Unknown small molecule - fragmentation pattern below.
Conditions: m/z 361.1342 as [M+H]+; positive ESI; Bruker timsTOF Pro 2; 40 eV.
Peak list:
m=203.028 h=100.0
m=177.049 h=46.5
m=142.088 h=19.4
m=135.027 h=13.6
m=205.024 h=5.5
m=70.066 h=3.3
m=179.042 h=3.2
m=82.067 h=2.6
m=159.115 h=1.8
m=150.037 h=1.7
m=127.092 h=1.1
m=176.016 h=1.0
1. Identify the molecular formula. C17H20N4O3S
2. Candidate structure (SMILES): COC(=O)N1CCC(NC(=O)Nc2nc(-c3ccccc3)cs2)CC1
3. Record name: methyl 4-{[(4-phenyl-1,3-thiazol-2-yl)carbamoyl]amino}piperidine-1-carboxylate
